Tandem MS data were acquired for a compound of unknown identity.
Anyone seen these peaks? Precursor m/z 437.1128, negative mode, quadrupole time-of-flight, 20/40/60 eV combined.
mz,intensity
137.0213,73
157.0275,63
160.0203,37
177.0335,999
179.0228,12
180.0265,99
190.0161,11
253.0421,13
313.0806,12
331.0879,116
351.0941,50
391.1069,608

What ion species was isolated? [M+HCOO]-. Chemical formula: C20H16F4N2O2. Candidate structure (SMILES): O=C(Cc1ccc(F)cc1C(F)(F)F)NCCc1coc(-c2ccccc2)n1.
